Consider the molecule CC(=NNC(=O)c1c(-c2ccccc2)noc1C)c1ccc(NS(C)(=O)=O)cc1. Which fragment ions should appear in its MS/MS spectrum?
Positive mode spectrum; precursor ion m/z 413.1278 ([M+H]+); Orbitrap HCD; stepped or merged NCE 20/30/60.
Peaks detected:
m/z = 43.0176 77.0382 91.0413 95.0488 116.0492 118.0647 132.0678 144.0441 160.0755 176.0819 186.0550 196.0427 211.0537 218.0928 371.1176 413.1281
Intensity = 4 3 15 4 6 12 100 74 8 9 19 27 63 8 7 100
annotation = - [C6H5+] [C6H5N+] - [C8H6N+] [C8H8N+] [C8H8N2+] [C9H6NO+] [C10H10NO+] [C9H10N3O+] [C11H8NO2+] [C9H10NO2S+] [C9H11N2O2S+] - [C18H19N4O3S+] [C20H21N4O4S+]
